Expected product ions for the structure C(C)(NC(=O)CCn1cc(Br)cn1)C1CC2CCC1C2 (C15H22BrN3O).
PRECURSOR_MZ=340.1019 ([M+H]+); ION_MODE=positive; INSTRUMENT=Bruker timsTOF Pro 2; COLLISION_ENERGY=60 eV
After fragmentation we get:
BEGIN PEAKS
72.046;65 <C3H6NO+>
77.039;38
79.055;218 <C6H7+>
81.071;999 <C6H9+>
95.086;26 <C7H11+>
123.117;36 <C9H15+>
146.956;94 <C3H4BrN2+>
END PEAKS
